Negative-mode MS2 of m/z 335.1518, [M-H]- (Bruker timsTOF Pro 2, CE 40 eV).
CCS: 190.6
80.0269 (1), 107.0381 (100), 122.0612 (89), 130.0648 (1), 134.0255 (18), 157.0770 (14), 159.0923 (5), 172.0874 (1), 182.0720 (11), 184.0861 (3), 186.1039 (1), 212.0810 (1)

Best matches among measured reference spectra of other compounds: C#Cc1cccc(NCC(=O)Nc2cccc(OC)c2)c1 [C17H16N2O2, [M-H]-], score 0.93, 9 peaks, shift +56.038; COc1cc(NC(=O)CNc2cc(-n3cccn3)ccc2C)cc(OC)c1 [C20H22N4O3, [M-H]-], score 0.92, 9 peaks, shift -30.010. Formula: C19H20N4O2. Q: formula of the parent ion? C19H19N4O2-. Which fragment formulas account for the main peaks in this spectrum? 184.0861 C11H10N3-; 182.0720 C11H8N3-; 159.0923 C10H11N2-; 157.0770 C10H9N2-; 134.0255 C7H4NO2-; 122.0612 C7H8NO-. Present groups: amide, methoxy, aniline nitrogen, benzene ring, pyrazole. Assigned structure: Cc1ccc(-n2cccn2)cc1NCC(=O)Nc1cccc(OC)c1. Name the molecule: N-(3-methoxyphenyl)-2-{[2-methyl-5-(1H-pyrazol-1-yl)phenyl]amino}acetamide.
